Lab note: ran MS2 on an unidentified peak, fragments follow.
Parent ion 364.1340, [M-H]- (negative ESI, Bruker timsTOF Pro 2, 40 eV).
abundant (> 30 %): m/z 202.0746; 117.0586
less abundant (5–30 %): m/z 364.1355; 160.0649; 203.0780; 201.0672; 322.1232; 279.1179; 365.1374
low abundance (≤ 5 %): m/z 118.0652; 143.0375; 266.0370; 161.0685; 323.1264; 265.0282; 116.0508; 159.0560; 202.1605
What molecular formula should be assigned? C17H23N3O4S. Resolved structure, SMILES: CC1CCN(S(=O)(=O)Nc2ccc(C3CC(=O)NC(=O)C3)cc2)CC1.
